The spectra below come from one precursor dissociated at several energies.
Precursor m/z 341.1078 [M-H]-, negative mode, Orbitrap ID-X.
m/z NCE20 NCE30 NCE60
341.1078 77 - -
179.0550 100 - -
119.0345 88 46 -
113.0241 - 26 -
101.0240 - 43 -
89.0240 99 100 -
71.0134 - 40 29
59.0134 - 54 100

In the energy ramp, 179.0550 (C6H11O6-) starts as the base peak and 59.0134 (C2H3O2-) ends as it.
1. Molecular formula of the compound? C12H22O11
2. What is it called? trehalose
3. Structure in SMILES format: OCC1OC(OC2OC(CO)C(O)C(O)C2O)C(O)C(O)C1O
